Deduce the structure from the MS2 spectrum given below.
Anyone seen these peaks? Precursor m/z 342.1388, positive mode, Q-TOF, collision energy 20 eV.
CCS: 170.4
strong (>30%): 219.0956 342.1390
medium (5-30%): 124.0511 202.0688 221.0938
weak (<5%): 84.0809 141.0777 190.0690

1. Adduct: [M+H]+
2. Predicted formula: C17H19N5OS
3. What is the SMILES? O=C(CCc1nnc[nH]1)N1CCCC(c2nc3ccccc3s2)C1
